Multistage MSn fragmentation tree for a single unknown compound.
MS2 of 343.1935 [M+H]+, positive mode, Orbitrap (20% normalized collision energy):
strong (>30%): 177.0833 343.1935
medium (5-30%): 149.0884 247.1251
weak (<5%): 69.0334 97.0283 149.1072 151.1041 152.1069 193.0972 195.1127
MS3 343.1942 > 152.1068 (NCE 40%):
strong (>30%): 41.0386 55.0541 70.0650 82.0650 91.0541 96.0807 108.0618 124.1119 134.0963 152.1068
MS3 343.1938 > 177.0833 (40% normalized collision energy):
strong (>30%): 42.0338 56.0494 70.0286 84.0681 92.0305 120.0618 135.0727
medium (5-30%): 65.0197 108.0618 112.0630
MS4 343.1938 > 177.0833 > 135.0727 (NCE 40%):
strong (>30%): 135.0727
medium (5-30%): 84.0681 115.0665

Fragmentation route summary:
C16H25F2N4O2+ -(C7H11F2N3O)-> C9H14NO+
C16H25F2N4O2+ -(C9H14N2O)-> C7H11F2N2O+ -(C2H2O)-> C5H9F2N2+
Write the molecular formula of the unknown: C16H24F2N4O2. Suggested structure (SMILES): CCn1nccc1C1OCCC1C(=O)N1CCN(CC(F)F)CC1.
